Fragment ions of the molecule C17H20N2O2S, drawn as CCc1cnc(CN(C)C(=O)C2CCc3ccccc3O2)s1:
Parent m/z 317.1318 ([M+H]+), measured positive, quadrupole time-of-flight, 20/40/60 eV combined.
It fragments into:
65.0394 <0.026>[C5H5+]  77.0394 <0.025>[C6H5+]  79.0551 <0.023>[C6H7+]  99.0270 <0.246>  103.0549 <0.023>[C8H7+]  105.0706 <0.137>[C8H9+]
114.0379 <0.021>[C5H8NS+]  126.0379 <1.000>[C6H8NS+]  133.0654 <0.111>[C9H9O+]  157.0801 <0.029>[C7H13N2S+]  258.0955 <0.040>  317.1327 <0.241>[C17H21N2O2S+]
Ion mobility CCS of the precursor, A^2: 169.5
